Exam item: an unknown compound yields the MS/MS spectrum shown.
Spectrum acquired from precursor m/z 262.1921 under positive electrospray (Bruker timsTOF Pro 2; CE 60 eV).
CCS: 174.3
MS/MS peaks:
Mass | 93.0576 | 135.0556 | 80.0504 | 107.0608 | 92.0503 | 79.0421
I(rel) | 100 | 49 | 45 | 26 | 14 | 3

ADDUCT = [M+H]+
FORMULA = C15H23N3O
SMILES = c1(CNC(=O)NC2CCCCCCC2)ccncc1
